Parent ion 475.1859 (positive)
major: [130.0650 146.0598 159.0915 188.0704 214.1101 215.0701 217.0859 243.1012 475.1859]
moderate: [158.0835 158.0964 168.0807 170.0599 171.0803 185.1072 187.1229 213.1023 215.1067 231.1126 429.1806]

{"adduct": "[M+H]+", "candidate_formulas": "C30H31ClOS (+0.4 ppm), C27H26N2O6 (-1.0 ppm), C17H30ClF3N6O2S (-1.1 ppm), C13H31N8O7PS (+2.6 ppm), C23H28ClFN6S (+3.7 ppm); 140 CHNOPSFCl formulas within 5 ppm", "formula": "C27H26N2O6", "precursor_ion": "C27H27N2O6+", "groups": "carboxylic acid, amide, benzene ring, indole", "name": "EiM07-17202", "smiles": "O=C(NC(Cc1c[nH]c2ccccc12)C(=O)O)C(C)Oc1cc(C)cc2oc(=O)c3c(c12)CCC3", "instrument": "Orbitrap ID-X", "collision_energy": "NCE 20/30/60 merged"}
